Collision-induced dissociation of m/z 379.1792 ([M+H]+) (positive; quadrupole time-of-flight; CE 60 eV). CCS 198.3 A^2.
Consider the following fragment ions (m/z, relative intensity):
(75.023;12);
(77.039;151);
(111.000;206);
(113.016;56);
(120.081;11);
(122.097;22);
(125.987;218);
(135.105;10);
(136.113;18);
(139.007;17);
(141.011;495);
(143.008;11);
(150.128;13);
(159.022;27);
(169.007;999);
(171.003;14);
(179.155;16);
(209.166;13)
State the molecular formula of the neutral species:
C20H27ClN2O3
Structure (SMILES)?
C1N(CC)C2COCC2C12CCN(C(=O)c1ccc(Cl)c(OC)c1)CC2
